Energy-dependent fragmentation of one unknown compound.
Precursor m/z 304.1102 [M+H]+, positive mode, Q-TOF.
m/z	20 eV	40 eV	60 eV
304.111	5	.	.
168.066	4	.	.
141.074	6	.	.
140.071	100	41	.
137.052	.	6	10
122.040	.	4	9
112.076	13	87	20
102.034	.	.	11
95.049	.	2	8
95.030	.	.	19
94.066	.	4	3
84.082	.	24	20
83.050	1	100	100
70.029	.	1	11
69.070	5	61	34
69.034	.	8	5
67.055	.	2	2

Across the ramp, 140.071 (C7H10NO2+) is the base peak at the low end and 83.050 (C5H7O+) at the high end.
{"formula": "C15H14FN3O3", "smiles": "CC1C(=O)N(Cc2nc(-c3ccccc3F)no2)C(=O)C1C"}
